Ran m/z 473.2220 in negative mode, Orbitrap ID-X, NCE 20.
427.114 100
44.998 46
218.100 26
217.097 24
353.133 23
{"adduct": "[M+Cl]-", "formula": "C26H34N2O4", "smiles": "Cc1ccc(C)c(OCC(=O)NC2CCCCC2NC(=O)COc2cc(C)ccc2C)c1"}
